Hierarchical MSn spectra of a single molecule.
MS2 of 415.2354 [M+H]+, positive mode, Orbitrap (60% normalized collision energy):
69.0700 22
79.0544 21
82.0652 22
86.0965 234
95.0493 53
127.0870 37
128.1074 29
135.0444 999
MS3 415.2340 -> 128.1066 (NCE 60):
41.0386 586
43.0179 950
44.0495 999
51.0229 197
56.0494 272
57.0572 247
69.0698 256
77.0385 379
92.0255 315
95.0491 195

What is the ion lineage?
C22H31N4O4+ -(C15H17N3O3)-> C7H14NO+
Question: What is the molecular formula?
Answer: C22H30N4O4
Question: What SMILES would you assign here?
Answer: CCC(C)C(NC(C)=O)C(=O)N1CCC(c2noc(-c3ccccc3OC)n2)CC1
